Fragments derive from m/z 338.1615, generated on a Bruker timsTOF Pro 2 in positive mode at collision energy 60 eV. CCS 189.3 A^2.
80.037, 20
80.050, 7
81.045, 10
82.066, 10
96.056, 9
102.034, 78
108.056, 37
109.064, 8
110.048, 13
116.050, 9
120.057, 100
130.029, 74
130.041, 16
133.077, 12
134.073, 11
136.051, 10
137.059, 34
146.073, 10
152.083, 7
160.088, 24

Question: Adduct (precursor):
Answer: [M+H]+
Question: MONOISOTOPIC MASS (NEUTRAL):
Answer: 337.1539
Question: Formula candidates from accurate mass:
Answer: C18H19N5O2 (+1.0 ppm), C10H20F5N5O2 (+1.5 ppm), C12H25Cl2N7 (-1.9 ppm), C12H23F4NO5 (+8.9 ppm); 38 CHNOPSFCl formulas within 10 ppm
Question: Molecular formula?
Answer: C18H19N5O2
Question: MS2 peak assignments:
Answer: 160.088 C9H10N3+, 130.029 C8H4NO+, 120.057 C6H6N3+, 108.056 C5H6N3+, 102.034 C7H4N+
Question: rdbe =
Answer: 12
Question: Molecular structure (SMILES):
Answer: COC1CC(CNC(=O)c2ccc(C#N)cc2)N(c2ccncn2)C1
